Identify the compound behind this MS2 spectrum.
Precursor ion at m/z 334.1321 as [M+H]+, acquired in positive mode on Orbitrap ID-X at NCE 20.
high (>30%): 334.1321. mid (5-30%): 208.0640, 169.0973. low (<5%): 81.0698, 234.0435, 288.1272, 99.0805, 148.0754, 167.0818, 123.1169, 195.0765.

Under [M+H]+, neutral M equals 334.1321 - 1.0073 = 333.1248 Da.
26 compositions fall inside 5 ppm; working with C17H20ClN3O2 (+1.3 ppm; RDBE 9).
Assigned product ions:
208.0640 C10H11ClN3+, loss of C7H10O2
81.0698 C6H9+, loss of C11H12ClN3O2
Substructures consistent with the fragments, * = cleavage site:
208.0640 *Nc1cc(C)nn1-c1ccc(Cl)cc1
All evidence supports C17H20ClN3O2 with the connectivity Cc1cc(NC(=O)C2CCC(C)(C)O2)n(-c2ccc(Cl)cc2)n1.
Why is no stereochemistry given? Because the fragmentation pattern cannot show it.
